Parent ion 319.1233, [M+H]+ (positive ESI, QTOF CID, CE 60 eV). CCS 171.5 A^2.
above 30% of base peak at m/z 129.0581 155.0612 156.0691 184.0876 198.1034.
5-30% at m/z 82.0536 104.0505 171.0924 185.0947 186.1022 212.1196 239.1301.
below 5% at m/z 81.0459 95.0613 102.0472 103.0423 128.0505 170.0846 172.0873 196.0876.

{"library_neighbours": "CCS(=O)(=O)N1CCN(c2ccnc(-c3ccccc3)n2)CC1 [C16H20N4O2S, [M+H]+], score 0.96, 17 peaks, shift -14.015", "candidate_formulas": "C15H18N4O2S (+3.1 ppm), C19H20ClFO (-8.3 ppm), C20H18N2S (-9.6 ppm); 59 CHNOPSFCl formulas within 10 ppm", "formula": "C15H18N4O2S", "rdbe": "9", "name": "4-(4-methanesulfonylpiperazin-1-yl)-2-phenylpyrimidine", "smiles": "CS(=O)(=O)N1CCN(c2ccnc(-c3ccccc3)n2)CC1"}
